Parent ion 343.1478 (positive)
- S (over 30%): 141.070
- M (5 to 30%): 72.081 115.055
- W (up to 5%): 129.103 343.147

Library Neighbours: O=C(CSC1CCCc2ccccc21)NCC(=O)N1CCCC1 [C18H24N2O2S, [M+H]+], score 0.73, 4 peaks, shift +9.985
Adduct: [M+H]+
Formula: C19H22N2O2S
Smiles: O=C(CSCc1cccc2ccccc12)NCC(=O)N1CCCC1
Instrument: Bruker timsTOF Pro 2
Collision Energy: stepped 20/40/60 eV
Ccs: 173.0
